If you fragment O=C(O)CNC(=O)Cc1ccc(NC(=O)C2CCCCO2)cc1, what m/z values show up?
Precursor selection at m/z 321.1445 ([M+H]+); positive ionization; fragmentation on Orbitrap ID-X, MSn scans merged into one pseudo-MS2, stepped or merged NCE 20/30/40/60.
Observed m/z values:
strong (>30%): 85.0646 [C5H9O+] 106.0650 [C7H8N+] 209.0920 [C10H13N2O3+] 218.1176 [C13H16NO2+] 246.1124 [C14H16NO3+]
medium (5-30%): 43.0177 [C2H3O+] 51.0229 [C4H3+] 57.0697 [C4H9+] 67.0540 [C5H7+] 76.0390 [C2H6NO2+] 77.0385 [C6H5+] 79.0541 [C6H7+] 89.0385 [C7H5+] 95.0491 [C6H7O+] 134.0599 [C8H8NO+]
weak (<5%): 63.0229 [C5H3+] 67.0416 [C4H5N+] 163.0863 [C9H11N2O+] 321.1437 [C16H21N2O5+]
